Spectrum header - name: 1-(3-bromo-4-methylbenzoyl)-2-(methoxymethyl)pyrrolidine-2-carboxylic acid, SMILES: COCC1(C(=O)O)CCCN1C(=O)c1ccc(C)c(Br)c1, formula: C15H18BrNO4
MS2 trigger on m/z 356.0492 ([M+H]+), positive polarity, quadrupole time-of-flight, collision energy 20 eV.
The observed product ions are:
# moderate [5-30%]
356.050 [C15H19BrNO4+]
# intense [>30%]
114.092 [C6H12NO+], 196.960 [C8H6BrO+], 310.044 [C14H17BrNO2+], 324.023 [C14H15BrNO3+]
CCS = 243.2
